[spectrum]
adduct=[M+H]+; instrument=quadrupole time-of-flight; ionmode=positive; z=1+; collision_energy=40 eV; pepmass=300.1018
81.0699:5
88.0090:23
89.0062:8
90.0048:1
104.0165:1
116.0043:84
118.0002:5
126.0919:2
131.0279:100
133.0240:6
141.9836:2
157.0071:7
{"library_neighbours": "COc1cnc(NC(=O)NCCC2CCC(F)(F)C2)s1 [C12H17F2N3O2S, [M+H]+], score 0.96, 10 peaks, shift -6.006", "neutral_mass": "299.0940", "formula": "C12H17N3O4S", "fragments": "157.0071 C5H5N2O2S+, 131.0279 C4H7N2OS+, 116.0043 C3H4N2OS+, 88.0090 C2H4N2S+, 81.0699 C6H9+", "smiles": "COc1cnc(NC(=O)NC2CCC(C(=O)O)CC2)s1"}
